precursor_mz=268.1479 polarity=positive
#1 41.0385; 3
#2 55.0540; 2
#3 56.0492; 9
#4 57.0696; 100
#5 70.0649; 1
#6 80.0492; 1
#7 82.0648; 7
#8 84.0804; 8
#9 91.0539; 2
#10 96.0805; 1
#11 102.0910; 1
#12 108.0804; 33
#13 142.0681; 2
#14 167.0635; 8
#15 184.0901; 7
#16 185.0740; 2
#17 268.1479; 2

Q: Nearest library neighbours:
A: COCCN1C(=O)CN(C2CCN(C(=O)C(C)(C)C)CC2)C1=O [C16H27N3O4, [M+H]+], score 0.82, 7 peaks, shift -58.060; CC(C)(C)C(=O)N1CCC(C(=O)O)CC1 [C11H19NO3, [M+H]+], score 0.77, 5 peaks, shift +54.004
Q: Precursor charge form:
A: [M+H]+
Q: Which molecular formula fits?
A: C13H21N3OS
Q: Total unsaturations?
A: 5
Q: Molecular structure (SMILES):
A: CC(C)(C)C(=O)Nc1ncc(C2CCNCC2)s1
Q: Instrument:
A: Orbitrap ID-X
Q: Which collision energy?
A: NCE 45%
